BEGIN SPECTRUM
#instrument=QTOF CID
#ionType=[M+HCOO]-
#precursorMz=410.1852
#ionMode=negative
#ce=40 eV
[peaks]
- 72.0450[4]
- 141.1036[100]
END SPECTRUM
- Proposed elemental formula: C19H28ClN3O2
- Report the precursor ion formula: C20H29ClN3O4-
- Resolved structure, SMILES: CNC(=O)C1CCCN(C(=O)NC(CC(C)C)c2ccc(Cl)cc2)C1
